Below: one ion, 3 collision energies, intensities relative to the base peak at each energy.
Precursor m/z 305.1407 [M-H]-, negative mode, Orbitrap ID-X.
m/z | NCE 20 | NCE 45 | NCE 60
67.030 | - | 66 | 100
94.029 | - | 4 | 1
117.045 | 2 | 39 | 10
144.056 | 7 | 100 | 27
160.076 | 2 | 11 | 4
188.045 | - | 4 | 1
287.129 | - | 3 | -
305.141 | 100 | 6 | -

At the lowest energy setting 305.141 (C18H17N4O-) is the base peak; at the highest, 67.030 (C3H3N2-) is.
Q: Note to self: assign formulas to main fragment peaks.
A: 160.076 C10H10NO-; 144.056 C8H6N3-; 67.030 C3H3N2-
Q: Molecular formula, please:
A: C18H18N4O
Q: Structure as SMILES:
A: c1nc(-n2cccn2)ccc1C(=O)Nc1c(C)cc(C)cc1C
